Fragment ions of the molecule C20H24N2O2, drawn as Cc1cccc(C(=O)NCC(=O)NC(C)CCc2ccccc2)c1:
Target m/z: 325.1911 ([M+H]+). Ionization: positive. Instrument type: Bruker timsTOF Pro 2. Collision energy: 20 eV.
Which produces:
91.0550 130
119.0499 390
133.1020 74
148.0768 129
150.1286 999
176.0712 301
307.1805 21
325.1895 22
CCS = 179.2
